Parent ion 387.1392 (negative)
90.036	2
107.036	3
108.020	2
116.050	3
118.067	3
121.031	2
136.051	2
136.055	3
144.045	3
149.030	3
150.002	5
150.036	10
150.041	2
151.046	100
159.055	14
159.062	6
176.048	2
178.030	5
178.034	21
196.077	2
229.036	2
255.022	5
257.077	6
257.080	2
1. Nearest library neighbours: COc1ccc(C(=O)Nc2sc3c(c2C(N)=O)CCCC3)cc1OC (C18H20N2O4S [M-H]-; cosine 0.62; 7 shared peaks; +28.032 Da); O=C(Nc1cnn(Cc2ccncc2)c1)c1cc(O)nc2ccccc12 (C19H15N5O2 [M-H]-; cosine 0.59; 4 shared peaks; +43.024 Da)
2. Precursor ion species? [M-H]-
3. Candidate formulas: C16H31F2O2PS2 (-1.6 ppm), C20H24N2O4S (+2.1 ppm), C13H21FN8O3S (+6.0 ppm); 125 CHNOPSFCl formulas within 10 ppm
4. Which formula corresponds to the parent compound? C20H24N2O4S
5. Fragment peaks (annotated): 257.077 C14H13N2OS-, 178.034 C9H8NOS-, 151.046 C8H9NS-, 150.002 C7H4NOS-, 136.055 C8H8O2-
6. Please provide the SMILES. CCOc1ccc(C(=O)Nc2sc3c(c2C(N)=O)CCCC3)cc1OCC
7. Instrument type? Bruker timsTOF Pro 2
8. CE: 60 eV
9. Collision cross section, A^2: 202.2
